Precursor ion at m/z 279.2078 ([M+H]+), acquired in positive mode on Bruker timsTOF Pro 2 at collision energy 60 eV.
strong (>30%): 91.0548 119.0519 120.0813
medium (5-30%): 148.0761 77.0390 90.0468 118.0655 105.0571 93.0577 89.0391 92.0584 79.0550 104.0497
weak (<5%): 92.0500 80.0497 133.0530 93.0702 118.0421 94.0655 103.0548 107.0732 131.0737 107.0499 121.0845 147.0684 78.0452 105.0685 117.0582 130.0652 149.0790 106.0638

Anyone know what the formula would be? C16H26N2O2
What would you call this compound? 3-{[(2-hydroxy-2-methylpropyl)(propan-2-yl)amino]methyl}-N-methylbenzamide
SMILES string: c1c(CN(CC(C)(C)O)C(C)C)cccc1C(=O)NC
